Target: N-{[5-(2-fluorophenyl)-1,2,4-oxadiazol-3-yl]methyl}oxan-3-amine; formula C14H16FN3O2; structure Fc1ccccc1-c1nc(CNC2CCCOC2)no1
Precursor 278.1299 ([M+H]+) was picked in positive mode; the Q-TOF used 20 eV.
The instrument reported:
70.0656 11
85.0653 12
114.0917 100
123.0244 5
139.0869 2
278.1304 7
